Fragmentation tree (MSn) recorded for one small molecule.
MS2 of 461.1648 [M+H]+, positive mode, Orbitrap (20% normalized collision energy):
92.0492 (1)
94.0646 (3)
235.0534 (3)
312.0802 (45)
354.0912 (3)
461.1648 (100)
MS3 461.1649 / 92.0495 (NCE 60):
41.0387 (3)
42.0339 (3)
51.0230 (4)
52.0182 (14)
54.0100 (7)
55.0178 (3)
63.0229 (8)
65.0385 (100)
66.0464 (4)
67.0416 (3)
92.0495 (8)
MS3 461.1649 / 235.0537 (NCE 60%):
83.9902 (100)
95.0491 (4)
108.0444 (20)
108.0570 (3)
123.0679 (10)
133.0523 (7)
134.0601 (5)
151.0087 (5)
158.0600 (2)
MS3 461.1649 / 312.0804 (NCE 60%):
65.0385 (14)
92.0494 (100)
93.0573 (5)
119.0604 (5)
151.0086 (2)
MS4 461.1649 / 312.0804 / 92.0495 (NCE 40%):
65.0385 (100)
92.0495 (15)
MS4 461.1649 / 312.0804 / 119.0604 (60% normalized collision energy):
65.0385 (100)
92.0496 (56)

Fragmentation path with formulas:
C25H25N4O3S+, minus C19H19N3O3S gives C6H6N+
C25H25N4O3S+, minus C14H14N2O gives C11H11N2O2S+
C25H25N4O3S+, minus C9H11NO gives C16H14N3O2S+, minus C10H8N2O2S gives C6H6N+
C25H25N4O3S+, minus C9H11NO gives C16H14N3O2S+, minus C9H7NO2S gives C7H7N2+
Question: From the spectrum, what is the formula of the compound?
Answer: C25H24N4O3S
Question: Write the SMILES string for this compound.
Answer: COc1ccc(N2C(=O)C(CC(=O)Nc3cccc(C)c3)N(Cc3ccncc3)C2=S)cc1
Question: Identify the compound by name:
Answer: 2-[1-(4-methoxyphenyl)-5-oxo-3-(4-pyridinylmethyl)-2-thioxo-4-imidazolidinyl]-N-(3-methylphenyl)acetamide
